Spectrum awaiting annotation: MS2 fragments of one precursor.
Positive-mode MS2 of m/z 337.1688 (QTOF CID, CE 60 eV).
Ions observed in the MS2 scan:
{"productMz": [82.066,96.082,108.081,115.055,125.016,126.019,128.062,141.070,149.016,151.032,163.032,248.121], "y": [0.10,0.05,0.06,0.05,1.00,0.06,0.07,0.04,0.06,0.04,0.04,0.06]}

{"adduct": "[M+H]+", "formula": "C18H25ClN2O2", "smiles": "COCC(=O)NC(c1ccc(Cl)cc1)C1CC2CCC(C1)N2C"}
